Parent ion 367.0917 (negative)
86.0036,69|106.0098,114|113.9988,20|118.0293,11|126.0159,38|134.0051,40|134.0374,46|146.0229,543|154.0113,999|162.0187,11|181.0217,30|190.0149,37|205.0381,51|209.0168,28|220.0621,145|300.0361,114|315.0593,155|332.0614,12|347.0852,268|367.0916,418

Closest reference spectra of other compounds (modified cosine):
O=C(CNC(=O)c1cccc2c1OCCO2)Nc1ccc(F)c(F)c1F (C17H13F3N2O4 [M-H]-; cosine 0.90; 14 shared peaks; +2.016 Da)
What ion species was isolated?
[M-H]-
Empirical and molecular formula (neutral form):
C17H15F3N2O4
What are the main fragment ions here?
347.0852 C17H13F2N2O4-, 220.0621 C11H10NO4-, 205.0381 C10H7NO4-, 154.0113 C7H2F2NO-, 146.0229 C6H3F3N-, 134.0374 C8H6O2-, 134.0051 C7HFNO-, 106.0098 C6HFN-
Canonical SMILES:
COc1ccc(OC)c(C(=O)NCC(=O)Nc2ccc(F)c(F)c2F)c1
Instrument:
Bruker timsTOF Pro 2
Which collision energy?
20/40/60 eV combined
CCS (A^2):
183.5
